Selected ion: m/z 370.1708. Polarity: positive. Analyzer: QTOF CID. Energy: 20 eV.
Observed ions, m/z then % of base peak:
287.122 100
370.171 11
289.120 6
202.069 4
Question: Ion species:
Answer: [M+H]+
Question: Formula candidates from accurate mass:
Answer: C15H26ClF2N3O3 (+1.2 ppm), C19H23N5OS (+3.2 ppm), C18H25ClFN3O2 (+4.3 ppm), C11H27N7O3S2 (+5.0 ppm), C15H26ClF6N (-6.2 ppm); 65 CHNOPSFCl formulas within 10 ppm
Question: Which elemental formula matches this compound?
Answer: C19H23N5OS
Question: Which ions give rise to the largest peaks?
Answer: 287.122 C16H19N2OS+; 202.069 C12H12NS+
Question: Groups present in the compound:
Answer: tertiary amine; benzene ring; morpholine; thiazole
Question: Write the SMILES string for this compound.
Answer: CCc1ccc(-c2nc(CN3CCOCC3c3ncnn3C)cs2)cc1
